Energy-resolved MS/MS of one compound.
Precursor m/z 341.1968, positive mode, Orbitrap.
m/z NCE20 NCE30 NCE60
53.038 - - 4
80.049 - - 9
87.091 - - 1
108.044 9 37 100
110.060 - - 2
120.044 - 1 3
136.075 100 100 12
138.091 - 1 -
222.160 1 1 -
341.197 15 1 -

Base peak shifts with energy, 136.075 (C8H10NO+) first, then 108.044 (C6H6NO+) at the top of the ramp.
1. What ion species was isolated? [M+H]+
2. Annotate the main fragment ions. 136.075 C8H10NO+; 108.044 C6H6NO+
3. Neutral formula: C19H24N4O2
4. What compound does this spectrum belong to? 1-{4-[(6-ETHOXYPYRIDIN-3-YL)METHYL]PIPERAZIN-1-YL}-2-(PYRIDIN-3-YL)ETHAN-1-ONE
5. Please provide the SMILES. CCOc1ccc(CN2CCN(C(=O)Cc3cccnc3)CC2)cn1
